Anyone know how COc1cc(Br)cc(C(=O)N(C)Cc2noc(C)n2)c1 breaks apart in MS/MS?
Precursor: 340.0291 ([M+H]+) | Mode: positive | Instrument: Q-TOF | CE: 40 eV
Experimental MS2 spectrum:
[212.955, 100]  [202.970, 3]  [198.976, 2]  [184.960, 68]  [169.937, 21]  [156.965, 4]  [154.950, 19]  [78.047, 7]
